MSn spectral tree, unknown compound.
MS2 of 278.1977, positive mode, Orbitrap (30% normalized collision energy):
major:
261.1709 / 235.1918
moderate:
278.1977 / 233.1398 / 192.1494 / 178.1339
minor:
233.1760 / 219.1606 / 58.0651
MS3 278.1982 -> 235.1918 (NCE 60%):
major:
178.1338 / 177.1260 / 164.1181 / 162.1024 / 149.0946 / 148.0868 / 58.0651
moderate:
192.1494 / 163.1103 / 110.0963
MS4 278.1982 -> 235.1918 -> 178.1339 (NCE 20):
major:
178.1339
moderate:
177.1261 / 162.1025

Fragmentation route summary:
C14H24N5O+ -(CHNO)-> C13H23N4+ -(C3H7N)-> C10H16N3+
Which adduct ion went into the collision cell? [M+H]+. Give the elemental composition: C14H23N5O. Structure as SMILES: CC(C)(C)c1ccnc(N2CCCN(C(N)=O)CC2)n1.
